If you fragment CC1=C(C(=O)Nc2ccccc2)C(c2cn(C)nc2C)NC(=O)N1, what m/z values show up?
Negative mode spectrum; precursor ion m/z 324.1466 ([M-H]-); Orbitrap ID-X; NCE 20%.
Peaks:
>30%: 41.9980 / 281.1396
5-30%: 205.1084 / 228.0769 / 240.1132 / 324.1455
